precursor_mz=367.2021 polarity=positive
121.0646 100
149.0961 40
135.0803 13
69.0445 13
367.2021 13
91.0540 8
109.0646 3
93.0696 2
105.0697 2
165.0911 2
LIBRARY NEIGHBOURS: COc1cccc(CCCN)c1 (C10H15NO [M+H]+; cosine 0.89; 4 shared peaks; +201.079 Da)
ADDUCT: [M+H]+
NEUTRAL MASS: 366.1943
FORMULA: C22H26N2O3
DIAGNOSTIC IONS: 121.0646 = methoxybenzyl, 91.0540 = benzyl/tropylium
CLASS: Benzenoids > Benzene and substituted derivatives > Benzylethers
GROUPS: methoxy; benzene ring; imidazole
SMILES: COc1ccc(CCCOC(Cn2ccnc2)c2ccc(OC)cc2)cc1
INSTRUMENT: Orbitrap ID-X
COLLISION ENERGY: stepped or merged NCE 20/30/60
